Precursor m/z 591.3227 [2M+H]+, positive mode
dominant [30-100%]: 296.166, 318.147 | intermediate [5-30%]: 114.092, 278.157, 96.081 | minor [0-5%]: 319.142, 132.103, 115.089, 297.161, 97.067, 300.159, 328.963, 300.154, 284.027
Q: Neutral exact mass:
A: 295.1584
Q: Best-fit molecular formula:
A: C16H22FNO3
Q: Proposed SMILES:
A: CC(CC(=O)N1CCCC(O)(CO)C1)c1ccc(F)cc1
Q: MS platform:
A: Bruker timsTOF Pro 2
Q: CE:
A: 20/40/60 eV combined
Q: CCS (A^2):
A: 226.3
